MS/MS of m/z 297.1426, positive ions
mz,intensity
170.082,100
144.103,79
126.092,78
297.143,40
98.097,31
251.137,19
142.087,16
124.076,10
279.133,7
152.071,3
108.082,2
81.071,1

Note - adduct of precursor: [M+H]+
Which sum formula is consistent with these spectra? C12H19F3N2O3
What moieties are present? carboxylic acid, urea, piperidine, trifluoromethyl
Structure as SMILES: CCC(NC(=O)N1CCC(C(=O)O)C(C)C1)C(F)(F)F
MS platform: Bruker timsTOF Pro 2
Which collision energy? 20 eV
CCS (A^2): 160.9
